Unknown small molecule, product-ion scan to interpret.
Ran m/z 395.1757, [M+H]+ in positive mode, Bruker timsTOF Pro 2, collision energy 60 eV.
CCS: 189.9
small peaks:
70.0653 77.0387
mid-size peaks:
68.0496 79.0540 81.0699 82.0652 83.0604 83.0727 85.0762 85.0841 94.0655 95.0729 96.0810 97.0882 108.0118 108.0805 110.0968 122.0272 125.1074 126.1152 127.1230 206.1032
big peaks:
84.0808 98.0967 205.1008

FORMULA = C18H26N4O4S
SMILES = CCOc1ccccc1-c1noc(CN2CCCCC2CNS(C)(=O)=O)n1
NAME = N-[(1-{[3-(2-ethoxyphenyl)-1,2,4-oxadiazol-5-yl]methyl}piperidin-2-yl)methyl]methanesulfonamide
